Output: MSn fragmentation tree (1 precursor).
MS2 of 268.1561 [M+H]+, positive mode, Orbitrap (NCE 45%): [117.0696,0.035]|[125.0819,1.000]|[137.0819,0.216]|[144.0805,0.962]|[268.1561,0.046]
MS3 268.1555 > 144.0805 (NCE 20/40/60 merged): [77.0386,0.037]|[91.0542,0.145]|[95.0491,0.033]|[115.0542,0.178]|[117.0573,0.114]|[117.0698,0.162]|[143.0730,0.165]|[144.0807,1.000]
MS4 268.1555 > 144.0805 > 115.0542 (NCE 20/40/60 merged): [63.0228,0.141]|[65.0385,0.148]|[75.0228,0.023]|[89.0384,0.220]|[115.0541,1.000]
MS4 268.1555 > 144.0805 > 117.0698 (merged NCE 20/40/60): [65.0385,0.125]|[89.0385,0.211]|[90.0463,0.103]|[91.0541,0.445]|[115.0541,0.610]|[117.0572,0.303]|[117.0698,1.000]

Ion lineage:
C15H18N5+ -(C5H8N4)-> C10H10N+ -(CH3N)-> C9H7+
C15H18N5+ -(C5H8N4)-> C10H10N+ -(CHN)-> C9H9+
1. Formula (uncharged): C15H17N5
2. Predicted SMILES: n1c(N)cc(C)nc1NCCc1c[nH]c2ccccc12
